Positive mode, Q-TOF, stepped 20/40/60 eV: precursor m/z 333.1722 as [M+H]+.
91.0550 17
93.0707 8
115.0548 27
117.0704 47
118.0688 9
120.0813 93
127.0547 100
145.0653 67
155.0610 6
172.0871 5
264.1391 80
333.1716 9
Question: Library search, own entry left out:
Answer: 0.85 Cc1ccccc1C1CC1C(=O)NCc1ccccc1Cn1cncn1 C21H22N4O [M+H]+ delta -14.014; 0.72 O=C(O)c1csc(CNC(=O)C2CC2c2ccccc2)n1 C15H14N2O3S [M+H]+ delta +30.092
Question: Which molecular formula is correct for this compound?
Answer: C20H20N4O
Question: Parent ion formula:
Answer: C20H21N4O+
Question: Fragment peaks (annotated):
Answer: 264.1391 C18H18NO+; 127.0547 C10H7+; 120.0813 C8H10N+
Question: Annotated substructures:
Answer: amide; benzene ring
Question: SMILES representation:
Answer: O=C(NCc1ccccc1Cn1cncn1)C1CC1c1ccccc1
Question: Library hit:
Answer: 2-phenyl-N-({2-[(1H-1,2,4-triazol-1-yl)methyl]phenyl}methyl)cyclopropane-1-carboxamide
